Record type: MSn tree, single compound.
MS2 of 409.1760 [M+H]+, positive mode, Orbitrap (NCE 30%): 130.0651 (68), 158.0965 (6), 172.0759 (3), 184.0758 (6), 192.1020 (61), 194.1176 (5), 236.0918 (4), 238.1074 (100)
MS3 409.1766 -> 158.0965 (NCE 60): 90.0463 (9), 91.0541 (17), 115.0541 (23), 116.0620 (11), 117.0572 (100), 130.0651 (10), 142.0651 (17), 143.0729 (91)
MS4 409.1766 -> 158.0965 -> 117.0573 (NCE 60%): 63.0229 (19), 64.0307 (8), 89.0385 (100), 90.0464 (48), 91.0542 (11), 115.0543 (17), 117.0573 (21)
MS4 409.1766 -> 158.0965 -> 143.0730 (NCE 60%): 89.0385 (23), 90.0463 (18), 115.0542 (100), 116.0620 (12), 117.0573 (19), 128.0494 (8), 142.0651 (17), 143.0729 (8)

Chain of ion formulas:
C23H25N2O5+ -(C12H13NO5)-> C11H12N+ -(C3H5)-> C8H7N+
C23H25N2O5+ -(C12H13NO5)-> C11H12N+ -(CH3)-> C10H9N+
{"formula": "C23H24N2O5", "smiles": "COc1cc2c(cc1OC)CN(C(=O)CCc1c[nH]c3ccccc13)C(C(=O)O)C2"}
